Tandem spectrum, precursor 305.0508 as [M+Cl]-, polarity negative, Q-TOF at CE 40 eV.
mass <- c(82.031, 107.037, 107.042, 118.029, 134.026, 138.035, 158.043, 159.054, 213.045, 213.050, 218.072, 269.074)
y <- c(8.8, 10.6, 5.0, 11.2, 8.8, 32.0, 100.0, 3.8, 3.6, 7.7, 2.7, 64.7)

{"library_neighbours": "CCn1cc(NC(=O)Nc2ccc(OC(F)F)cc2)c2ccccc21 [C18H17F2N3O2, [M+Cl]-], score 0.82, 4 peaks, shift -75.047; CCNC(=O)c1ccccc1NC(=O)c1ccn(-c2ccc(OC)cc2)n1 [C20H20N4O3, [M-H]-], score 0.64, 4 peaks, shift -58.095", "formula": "C12H12F2N2O3", "precursor_ion": "C12H12ClF2N2O3-", "fragments": "269.074 C12H11F2N2O3-; 159.054 C9H7N2O-; 158.043 C7H6F2NO-; 118.029 C7H4NO-", "smiles": "O=C1CCC(C(=O)Nc2ccc(OC(F)F)cc2)N1"}
